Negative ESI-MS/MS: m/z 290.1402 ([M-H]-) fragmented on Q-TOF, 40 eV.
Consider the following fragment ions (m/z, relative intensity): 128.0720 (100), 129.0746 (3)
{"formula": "C16H21NO4", "fragments": "128.0720 C6H10NO2-", "smiles": "COc1cc(CC(=O)N2CCC(C)(C(=O)O)C2)ccc1C"}
